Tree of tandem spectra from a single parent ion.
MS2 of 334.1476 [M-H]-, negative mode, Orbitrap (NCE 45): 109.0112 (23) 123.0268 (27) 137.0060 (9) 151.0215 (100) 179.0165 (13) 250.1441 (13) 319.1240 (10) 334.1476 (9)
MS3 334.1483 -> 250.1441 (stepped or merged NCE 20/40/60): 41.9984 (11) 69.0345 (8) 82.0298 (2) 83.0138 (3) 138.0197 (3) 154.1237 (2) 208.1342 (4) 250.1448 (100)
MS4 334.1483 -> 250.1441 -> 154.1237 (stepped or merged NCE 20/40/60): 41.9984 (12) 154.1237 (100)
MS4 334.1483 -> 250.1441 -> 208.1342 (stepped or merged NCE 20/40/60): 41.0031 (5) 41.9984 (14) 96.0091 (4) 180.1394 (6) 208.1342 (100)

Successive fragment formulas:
C18H24NO3S- -(C4H4S)-> C14H20NO3- -(C5H4O2)-> C9H16NO-
C18H24NO3S- -(C4H4S)-> C14H20NO3- -(C2H2O)-> C12H18NO2-
{"formula": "C18H25NO3S", "smiles": "CCCCC(CC)CN1C(=O)C(O)=C(C(C)=O)C1c1cccs1"}
